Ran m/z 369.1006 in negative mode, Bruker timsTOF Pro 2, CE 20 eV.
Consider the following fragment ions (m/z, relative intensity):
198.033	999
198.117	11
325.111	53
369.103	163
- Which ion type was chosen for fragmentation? [M-H]-
- State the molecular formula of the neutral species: C20H19ClN2O3
- Write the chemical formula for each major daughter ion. 325.111 C19H18ClN2O-; 198.033 C9H9ClNO2-
- What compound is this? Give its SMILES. Cc1cccc2[nH]cc(CC(=O)N(CC(=O)O)Cc3ccc(Cl)cc3)c12
- Which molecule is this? 2-{N-[(4-chlorophenyl)methyl]-2-(4-methyl-1H-indol-3-yl)acetamido}acetic acid
